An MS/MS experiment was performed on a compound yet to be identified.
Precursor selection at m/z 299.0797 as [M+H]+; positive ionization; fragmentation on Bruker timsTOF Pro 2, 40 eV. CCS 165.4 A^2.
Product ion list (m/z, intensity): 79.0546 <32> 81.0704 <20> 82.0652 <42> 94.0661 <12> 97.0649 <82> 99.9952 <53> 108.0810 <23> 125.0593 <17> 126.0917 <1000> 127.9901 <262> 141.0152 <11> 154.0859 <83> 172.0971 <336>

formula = C13H15ClN2O4
smiles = O=C(c1cc(Cl)c[nH]1)N1CC2COCCC2(C(=O)O)C1
